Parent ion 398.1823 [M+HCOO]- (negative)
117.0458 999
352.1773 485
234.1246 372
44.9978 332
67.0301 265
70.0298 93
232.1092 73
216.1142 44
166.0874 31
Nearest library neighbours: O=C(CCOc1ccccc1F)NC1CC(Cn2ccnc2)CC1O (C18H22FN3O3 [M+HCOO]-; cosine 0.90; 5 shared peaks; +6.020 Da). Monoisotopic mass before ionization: 353.1852. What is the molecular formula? C19H23N5O2. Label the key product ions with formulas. 352.1773 C19H22N5O2-, 234.1246 C12H16N3O2-, 117.0458 C7H5N2-. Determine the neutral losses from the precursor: CH2O2 (formic acid from the adduct) to 352.1773. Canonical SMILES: O=C(CCn1ccc2cccnc21)NC1CC(Cn2cccn2)CC1O. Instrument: Orbitrap ID-X, MSn scans merged into one pseudo-MS2. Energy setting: NCE 15/20/40/60 merged.
